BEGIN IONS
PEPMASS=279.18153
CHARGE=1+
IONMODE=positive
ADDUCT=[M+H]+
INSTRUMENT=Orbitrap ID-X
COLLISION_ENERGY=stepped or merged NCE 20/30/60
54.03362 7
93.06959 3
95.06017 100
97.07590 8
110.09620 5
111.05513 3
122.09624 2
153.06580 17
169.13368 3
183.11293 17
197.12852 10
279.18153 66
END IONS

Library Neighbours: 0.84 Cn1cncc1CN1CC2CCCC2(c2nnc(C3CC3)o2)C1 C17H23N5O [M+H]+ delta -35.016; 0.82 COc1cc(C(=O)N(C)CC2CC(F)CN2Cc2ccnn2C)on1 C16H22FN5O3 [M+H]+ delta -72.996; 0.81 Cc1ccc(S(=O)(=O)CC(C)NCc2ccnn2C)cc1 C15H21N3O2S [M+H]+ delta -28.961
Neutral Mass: 278.1743
Formula: C14H22N4O2
Smiles: Cn1ccnc1COCC(=O)NC12CCCC1NCC2
